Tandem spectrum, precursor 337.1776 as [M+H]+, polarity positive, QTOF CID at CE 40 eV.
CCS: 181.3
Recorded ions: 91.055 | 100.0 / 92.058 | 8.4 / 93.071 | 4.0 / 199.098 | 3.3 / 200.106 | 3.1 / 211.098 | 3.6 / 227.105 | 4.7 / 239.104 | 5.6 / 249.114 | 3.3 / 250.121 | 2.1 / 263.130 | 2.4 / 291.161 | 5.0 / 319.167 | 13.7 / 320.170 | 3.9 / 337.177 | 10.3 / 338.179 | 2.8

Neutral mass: 336.1699
Can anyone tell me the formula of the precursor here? C18H21N6O+
Peak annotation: 319.167 C18H19N6+, 239.104 C12H11N6+, 227.105 C11H11N6+, 93.071 C7H9+, 91.055 C7H7+
Annotate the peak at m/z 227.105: C11H11N6+
Can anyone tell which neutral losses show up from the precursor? H2O (water) to 319.167
Key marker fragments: 91.055 = benzyl/tropylium
Elemental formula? C18H20N6O
Rings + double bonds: 12
Functional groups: alcohol, aniline nitrogen, benzene ring, pyrrolidine, pyrimidine
Any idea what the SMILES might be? OC1CCC2CCN(c3ncnc4c3nnn4Cc3ccccc3)C12
